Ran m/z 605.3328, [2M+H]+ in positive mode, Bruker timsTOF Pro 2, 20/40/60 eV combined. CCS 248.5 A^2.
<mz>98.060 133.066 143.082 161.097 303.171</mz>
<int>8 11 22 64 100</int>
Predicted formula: C17H22N2O3. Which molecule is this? (2R)-N-[1-(3-methoxyphenyl)cyclobutyl]-1-methyl-5-oxopyrrolidine-2-carboxamide. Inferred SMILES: COc1cccc(C2(NC(=O)C3CCC(=O)N3C)CCC2)c1.
